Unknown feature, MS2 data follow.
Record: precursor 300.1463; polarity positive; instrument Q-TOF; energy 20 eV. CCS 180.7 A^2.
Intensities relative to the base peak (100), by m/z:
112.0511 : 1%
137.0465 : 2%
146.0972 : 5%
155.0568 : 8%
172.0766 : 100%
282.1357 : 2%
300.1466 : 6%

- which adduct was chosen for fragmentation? [M+H]+
- Best-fit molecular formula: C15H17N5O2
- Functional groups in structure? amide, alcohol, benzene ring, indole
- Structure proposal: Cc1ccc2[nH]c(C(=O)NCc3nnc(CO)[nH]3)cc2c1C
- Title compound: N-{[5-(hydroxymethyl)-4H-1,2,4-triazol-3-yl]methyl}-4,5-dimethyl-1H-indole-2-carboxamide
